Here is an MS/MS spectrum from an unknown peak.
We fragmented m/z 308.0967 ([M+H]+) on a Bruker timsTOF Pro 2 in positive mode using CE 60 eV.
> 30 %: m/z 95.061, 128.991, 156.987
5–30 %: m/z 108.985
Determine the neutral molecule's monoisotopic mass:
307.0888
Proposed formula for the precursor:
C15H16ClFN3O+
Annotated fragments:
128.991 C6H3ClF+
What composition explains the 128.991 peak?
C6H3ClF+
To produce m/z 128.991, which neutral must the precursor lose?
C9H13N3O
Empirical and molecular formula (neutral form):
C15H15ClFN3O
In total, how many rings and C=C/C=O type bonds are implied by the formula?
9
Key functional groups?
amide; benzene ring; imidazole; aryl fluoride; aryl chloride
Output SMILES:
Cn1ccnc1CN(C(=O)c1ccc(Cl)cc1F)C1CC1
